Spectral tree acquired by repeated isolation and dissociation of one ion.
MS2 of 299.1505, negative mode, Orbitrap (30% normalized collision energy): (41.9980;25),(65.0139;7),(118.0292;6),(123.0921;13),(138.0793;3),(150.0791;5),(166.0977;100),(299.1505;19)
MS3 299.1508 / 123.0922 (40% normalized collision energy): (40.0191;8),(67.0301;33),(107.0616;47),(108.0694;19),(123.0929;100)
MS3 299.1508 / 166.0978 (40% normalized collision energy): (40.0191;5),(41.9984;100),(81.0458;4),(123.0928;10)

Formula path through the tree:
C16H19N4O2-, minus C9H8N2O2 gives C7H11N2-
C16H19N4O2-, minus C8H7NO gives C8H12N3O-
Question: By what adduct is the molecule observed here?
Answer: [M-H]-
Question: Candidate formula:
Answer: C16H20N4O2
Question: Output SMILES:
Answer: COc1ccc(C=NNC(=O)c2cc(C(C)(C)C)[nH]n2)cc1
